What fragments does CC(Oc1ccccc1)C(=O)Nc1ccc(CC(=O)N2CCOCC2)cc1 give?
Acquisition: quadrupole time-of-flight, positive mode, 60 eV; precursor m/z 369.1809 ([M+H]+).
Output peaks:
mz:77.0382 int:299 <C6H5+> | mz:88.0755 int:174 <C4H10NO+> | mz:91.0542 int:168 <C7H7+> | mz:93.0701 int:100 <C7H9+> | mz:103.0540 int:50 <C8H7+> | mz:105.0699 int:109 <C8H9+> | mz:106.0653 int:355 <C7H8N+> | mz:117.0571 int:69 <C8H7N+> | mz:117.0704 int:60 | mz:119.0858 int:201 | mz:121.0648 int:151 <C8H9O+> | mz:131.0724 int:43 | mz:132.0811 int:1000 <C9H10N+> | mz:134.0951 int:60 <C9H12N+> | mz:160.0761 int:326 <C10H10NO+> | mz:162.0918 int:172 <C10H12NO+>
CCS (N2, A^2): 202.8
